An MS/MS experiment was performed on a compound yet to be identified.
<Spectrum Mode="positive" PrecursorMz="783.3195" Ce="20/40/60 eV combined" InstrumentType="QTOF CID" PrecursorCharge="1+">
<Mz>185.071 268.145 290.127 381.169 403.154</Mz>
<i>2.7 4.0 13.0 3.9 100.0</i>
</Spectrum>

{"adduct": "[2M+Na]+", "neutral_mass": "380.1649", "formula": "C21H21FN4O2", "rdbe": "13", "groups": "amide, benzene ring, pyridine, piperidine, pyrazole, aryl fluoride", "smiles": "Cc1cc(C(=O)N2CCC(Oc3ncccc3F)CC2)nn1-c1ccccc1"}
